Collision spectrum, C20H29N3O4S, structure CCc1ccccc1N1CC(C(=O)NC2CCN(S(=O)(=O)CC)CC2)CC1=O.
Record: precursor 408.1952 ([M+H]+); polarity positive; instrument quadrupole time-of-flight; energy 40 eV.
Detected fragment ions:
strong (>30%): 134.097 [C9H12N+]
medium (5-30%): 119.073 [C8H9N+] 176.075 [C7H14NO2S+]
weak (<5%): 188.108 [C12H14NO+] 84.081 [C5H10N+] 122.027 [C3H8NO2S+] 118.066 [C8H8N+]
CCS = 190.7
